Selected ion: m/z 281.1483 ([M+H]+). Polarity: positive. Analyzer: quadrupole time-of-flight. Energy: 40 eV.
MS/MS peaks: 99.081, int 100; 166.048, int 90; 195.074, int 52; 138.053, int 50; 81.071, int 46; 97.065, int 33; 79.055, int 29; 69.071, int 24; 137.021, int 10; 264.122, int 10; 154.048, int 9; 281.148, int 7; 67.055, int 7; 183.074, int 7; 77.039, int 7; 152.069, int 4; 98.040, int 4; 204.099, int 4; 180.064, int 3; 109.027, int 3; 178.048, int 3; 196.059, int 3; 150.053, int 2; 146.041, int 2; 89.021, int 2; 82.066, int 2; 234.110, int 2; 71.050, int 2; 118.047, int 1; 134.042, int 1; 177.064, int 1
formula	C12H19F3N2O2
name	(3S,4S)-1-[(oxan-4-yl)methyl]-4-(trifluoromethyl)pyrrolidine-3-carboxamide
smiles	NC(=O)C1CN(CC2CCOCC2)CC1C(F)(F)F
